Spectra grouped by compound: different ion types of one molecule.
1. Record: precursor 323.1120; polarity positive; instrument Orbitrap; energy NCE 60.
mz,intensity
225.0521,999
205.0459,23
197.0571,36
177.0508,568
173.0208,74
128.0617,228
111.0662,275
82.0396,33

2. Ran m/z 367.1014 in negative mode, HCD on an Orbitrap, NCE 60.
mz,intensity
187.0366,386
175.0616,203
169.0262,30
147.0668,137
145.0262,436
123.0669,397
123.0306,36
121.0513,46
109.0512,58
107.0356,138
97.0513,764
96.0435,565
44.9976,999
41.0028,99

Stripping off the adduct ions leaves 322.1047 from 323.1120 as [M+H]+; 322.1032 from 367.1014 as [M+HCOO]-.
Formula: C15H13F3N4O
Fragments: from the [M+H]+ precursor, 225.0521 C12H8F3O+, 197.0571 C11H8F3+, 177.0508 C11H7F2+, 111.0662 C4H7N4+, 82.0396 C3H4N3+
Smiles: Cc1nc(NCc2ccc(-c3cccc(C(F)(F)F)c3)o2)n[nH]1
